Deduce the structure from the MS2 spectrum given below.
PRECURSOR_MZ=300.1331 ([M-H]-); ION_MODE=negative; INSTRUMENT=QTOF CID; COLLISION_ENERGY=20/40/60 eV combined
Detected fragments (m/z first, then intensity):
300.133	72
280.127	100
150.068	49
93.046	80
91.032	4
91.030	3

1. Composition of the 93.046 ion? C5H5N2-
2. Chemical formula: C14H18F3N3O
3. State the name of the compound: N-methyl-2-{[3-(trifluoromethyl)cyclohexyl]amino}pyridine-3-carboxamide
4. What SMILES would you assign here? c1(NC2CCCC(C(F)(F)F)C2)ncccc1C(=O)NC
